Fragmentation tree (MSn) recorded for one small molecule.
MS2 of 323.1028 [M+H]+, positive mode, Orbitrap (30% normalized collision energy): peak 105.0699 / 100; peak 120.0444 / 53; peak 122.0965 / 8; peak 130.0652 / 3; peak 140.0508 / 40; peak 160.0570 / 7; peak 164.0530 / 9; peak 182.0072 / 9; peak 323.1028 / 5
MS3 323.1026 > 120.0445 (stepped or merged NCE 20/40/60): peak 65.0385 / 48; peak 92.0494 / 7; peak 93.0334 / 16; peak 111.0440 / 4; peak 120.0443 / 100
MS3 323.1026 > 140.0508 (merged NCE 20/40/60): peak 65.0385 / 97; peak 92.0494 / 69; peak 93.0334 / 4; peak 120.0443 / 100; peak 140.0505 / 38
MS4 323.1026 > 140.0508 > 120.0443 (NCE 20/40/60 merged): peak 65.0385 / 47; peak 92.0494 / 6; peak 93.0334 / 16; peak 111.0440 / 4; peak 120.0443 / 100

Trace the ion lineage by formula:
C16H17F2N2OS+ -(C9H11F2NS)-> C7H6NO+
C16H17F2N2OS+ -(C9H10FNS)-> C7H7FNO+ -(FH)-> C7H6NO+
Q: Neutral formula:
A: C16H16F2N2OS
Q: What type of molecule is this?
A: Benzene and substituted derivatives / N-phenylthioureas
Q: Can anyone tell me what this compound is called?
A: 1-(2-Difluoromethoxy-phenyl)-3-phenethyl-thiourea
Q: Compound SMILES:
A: FC(F)Oc1ccccc1NC(=S)NCCc1ccccc1
